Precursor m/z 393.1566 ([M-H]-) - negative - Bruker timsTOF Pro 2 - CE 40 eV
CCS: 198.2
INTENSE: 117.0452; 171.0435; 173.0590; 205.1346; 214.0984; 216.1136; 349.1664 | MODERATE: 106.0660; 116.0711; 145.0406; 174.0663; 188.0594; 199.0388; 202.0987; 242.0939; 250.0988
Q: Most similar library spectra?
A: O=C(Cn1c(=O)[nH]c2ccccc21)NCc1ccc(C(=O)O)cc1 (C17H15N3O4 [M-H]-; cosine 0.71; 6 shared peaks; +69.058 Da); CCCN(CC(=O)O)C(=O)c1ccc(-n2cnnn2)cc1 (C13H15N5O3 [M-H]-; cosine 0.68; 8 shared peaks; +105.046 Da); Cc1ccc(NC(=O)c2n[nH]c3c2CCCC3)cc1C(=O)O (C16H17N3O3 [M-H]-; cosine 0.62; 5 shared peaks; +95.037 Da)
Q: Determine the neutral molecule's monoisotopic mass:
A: 394.1641
Q: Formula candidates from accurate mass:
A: C21H22N4O4 (-0.6 ppm), C18H32Cl2N2OS (+6.7 ppm), C18H25F3O6 (+9.0 ppm); 119 CHNOPSFCl formulas within 10 ppm
Q: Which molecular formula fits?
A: C21H22N4O4
Q: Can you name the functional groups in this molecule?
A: carboxylic acid; amide; benzene ring; pyrazole
Q: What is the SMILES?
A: CCCN(CC(=O)Nc1ccccc1C)C(=O)c1ccc2[nH]nc(C(=O)O)c2c1
